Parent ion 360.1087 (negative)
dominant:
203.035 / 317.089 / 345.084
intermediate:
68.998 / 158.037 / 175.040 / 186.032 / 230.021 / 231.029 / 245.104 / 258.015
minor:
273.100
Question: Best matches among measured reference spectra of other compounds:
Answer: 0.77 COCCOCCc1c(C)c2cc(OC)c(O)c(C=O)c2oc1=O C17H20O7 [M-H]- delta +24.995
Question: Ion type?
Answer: [M-H]-
Question: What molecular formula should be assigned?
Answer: C18H19NO7
Question: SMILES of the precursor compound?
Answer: COc1cc2c(C)c(CC(=O)N3CCOCC3)c(=O)oc2c(C=O)c1O
Question: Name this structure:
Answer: 7-Hydroxy-6-methoxy-4-methyl-3-(2-morpholino-2-oxoethyl)-2-oxo-2H-chromene-8-carbaldehyde
Question: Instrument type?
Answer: Orbitrap ID-X
Question: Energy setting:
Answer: 45% (normalized)
